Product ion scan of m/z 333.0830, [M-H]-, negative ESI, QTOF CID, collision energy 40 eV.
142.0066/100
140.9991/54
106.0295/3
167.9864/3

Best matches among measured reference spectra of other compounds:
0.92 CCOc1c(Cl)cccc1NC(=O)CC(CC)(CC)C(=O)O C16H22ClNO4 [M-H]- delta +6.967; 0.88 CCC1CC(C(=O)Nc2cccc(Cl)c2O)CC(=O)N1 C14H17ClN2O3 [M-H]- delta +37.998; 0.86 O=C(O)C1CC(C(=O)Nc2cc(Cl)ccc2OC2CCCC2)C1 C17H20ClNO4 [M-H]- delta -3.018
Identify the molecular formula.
C14H17ClF2N2O3
Resolved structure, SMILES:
O=C(NCC(F)F)Nc1cc(Cl)ccc1OCC1CCOC1
Name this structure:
1-{5-chloro-2-[(oxolan-3-yl)methoxy]phenyl}-3-(2,2-difluoroethyl)urea
